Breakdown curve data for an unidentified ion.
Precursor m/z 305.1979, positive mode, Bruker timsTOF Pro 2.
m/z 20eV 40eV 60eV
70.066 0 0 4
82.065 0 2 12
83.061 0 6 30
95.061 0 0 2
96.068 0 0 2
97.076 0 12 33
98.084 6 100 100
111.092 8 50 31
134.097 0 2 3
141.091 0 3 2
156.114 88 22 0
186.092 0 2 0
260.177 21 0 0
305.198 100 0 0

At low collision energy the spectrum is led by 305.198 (C16H25N4O2+); at high energy, 98.084 (C5H10N2+) takes over.
ADDUCT	[M+H]+
FRAGMENTS	260.177 C15H22N3O+, 156.114 C7H14N3O+, 111.092 C6H11N2+, 98.084 C5H10N2+, 97.076 C5H9N2+, 83.061 C4H7N2+, 82.065 C5H8N+
FORMULA	C16H24N4O2
SMILES	CCc1cccc(NC(=O)CN2CCN(CC(N)=O)CC2)c1
